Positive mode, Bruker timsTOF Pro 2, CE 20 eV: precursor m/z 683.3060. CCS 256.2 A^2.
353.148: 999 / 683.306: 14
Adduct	[2M+Na]+
Formula	C18H22N2O4
